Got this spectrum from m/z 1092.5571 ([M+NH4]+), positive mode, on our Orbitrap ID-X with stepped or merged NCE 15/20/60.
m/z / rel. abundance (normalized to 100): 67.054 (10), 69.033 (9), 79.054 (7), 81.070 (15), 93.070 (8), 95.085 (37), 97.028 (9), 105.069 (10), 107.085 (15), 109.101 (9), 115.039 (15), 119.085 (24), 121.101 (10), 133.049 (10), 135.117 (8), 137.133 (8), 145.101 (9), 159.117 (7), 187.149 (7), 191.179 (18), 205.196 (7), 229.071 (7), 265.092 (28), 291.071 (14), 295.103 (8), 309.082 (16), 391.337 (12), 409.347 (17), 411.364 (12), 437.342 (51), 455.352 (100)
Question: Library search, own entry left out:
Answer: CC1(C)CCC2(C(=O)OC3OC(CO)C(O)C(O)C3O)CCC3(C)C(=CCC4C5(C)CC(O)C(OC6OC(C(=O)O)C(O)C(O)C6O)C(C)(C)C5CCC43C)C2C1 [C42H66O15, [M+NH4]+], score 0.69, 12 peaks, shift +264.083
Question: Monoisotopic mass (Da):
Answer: 1074.5247
Question: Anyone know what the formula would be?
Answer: C52H82O23
Question: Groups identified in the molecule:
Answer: carboxylic acid; ester; alcohol; glycoside
Question: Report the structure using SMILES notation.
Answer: C1CC2(C(=O)OC3OC(CO)C(O)C(O)C3O)C(O)CC3(C)C(=CCC4C5(C)CCC(OC6OC(C(=O)O)C(OC7OCC(O)C(O)C7O)C(OC7OCC(O)(CO)C7O)C6O)C(C)(C)C5CCC43C)C2CC1(C)C
